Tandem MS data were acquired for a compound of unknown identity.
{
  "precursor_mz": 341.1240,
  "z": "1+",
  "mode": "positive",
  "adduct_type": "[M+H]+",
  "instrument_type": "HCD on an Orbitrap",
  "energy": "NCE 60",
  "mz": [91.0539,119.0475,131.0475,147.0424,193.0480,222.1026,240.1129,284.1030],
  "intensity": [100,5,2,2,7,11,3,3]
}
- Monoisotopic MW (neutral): 340.1172
- Identify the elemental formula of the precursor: C17H17N4O4+
- Major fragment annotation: 222.1026 C14H12N3+, 119.0475 C6H5N3+, 91.0539 C7H7+
- Which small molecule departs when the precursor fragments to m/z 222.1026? C3H5NO4
- Do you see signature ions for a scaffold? 91.0539 = benzyl/tropylium
- Chemical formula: C17H16N4O4
- Which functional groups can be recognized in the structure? carboxylic acid, amide, benzene ring, pyridine
- What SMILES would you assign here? O=C(O)CNC(=O)c1c(=O)cc(CCc2ccccc2)n2[nH]cnc12
- Which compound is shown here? Enarodustat
